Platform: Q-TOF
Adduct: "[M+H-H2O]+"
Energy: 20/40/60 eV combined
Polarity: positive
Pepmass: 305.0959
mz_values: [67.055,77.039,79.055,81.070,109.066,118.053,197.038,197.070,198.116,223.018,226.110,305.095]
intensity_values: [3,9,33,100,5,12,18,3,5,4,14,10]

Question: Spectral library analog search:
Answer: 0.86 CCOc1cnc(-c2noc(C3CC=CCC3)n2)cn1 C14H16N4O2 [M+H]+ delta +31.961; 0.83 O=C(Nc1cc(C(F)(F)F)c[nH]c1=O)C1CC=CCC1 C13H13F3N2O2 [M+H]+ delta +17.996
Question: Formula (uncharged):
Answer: C15H18N2O4S
Question: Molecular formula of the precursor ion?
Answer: C15H17N2O3S+
Question: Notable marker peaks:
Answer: 77.039 = phenyl
Question: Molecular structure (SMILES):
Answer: CS(=O)(=O)c1ccc(-c2noc(CC3(O)CCCC3)n2)cc1
Question: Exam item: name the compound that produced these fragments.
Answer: 1-{[3-(4-methanesulfonylphenyl)-1,2,4-oxadiazol-5-yl]methyl}cyclopentan-1-ol
